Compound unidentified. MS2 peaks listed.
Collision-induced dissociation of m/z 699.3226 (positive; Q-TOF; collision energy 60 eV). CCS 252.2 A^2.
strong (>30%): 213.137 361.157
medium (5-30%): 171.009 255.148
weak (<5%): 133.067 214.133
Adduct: [2M+Na]+
Formula: C17H26N2O3S
Smiles: CCC1CN(C)c2ccccc2CN1C(=O)CS(=O)(=O)C(C)C
